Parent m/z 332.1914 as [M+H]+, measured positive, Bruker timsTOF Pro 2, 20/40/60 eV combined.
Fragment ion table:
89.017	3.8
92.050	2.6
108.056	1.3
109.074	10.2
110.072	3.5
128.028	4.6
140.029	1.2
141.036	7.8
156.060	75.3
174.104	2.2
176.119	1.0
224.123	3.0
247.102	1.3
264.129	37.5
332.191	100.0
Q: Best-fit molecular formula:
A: C17H25N5S
Q: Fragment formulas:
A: 264.129 C12H18N5S+; 224.123 C11H18N3S+; 156.060 C6H10N3S+; 141.036 C5H7N3S+; 128.028 C4H6N3S+; 109.074 C6H9N2+
Q: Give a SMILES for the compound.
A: CSc1nnc(CCCNc2cc(C)ccn2)n1C1CCCC1
